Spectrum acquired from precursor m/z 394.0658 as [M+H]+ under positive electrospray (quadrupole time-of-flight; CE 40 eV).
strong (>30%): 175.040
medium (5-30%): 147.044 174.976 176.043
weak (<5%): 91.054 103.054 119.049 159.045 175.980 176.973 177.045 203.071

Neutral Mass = 393.0579
Candidate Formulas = C12H20Cl2F2N3O3P (-0.6 ppm), C19H14ClF2NO4 (+1.5 ppm), C11H11F3N7O4P (+5.9 ppm), C9H17F6N3O3S2 (-7.7 ppm), C17H16ClN3O4S (+9.0 ppm); 193 CHNOPSFCl formulas within 10 ppm
Formula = C19H14ClF2NO4
Smiles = Fc1cc(C(=O)NCc2c(C(=O)OCC)oc3ccccc23)c(Cl)cc1F
